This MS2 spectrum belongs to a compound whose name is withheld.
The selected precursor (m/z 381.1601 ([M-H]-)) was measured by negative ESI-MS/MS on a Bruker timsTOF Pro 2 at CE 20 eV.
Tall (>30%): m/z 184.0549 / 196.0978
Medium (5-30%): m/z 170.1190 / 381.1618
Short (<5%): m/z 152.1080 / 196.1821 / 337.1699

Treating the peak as [M-H]- leaves a neutral of 381.1601 + 1.0073 = 382.1674 Da.
90 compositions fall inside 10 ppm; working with C17H26N4O4S (-0.3 ppm; RDBE 7).
Working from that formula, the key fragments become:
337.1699 C16H25N4O2S-, loss of carbon dioxide (CO2)
196.0978 C10H14NO3-, loss of C7H11N3OS
184.0549 C7H10N3OS-, loss of C10H15NO3
170.1190 C9H16NO2-, loss of C8H9N3O2S
Assigned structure CC(NC(=O)Nc1nnc(C2CCOCC2)s1)C1CC(C(=O)O)C1(C)C; molecular formula C17H26N4O4S.
This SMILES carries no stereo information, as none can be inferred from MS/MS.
